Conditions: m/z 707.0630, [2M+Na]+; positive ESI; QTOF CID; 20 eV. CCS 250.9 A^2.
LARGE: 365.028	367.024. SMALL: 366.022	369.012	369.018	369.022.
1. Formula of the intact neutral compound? C13H15ClN4OS2
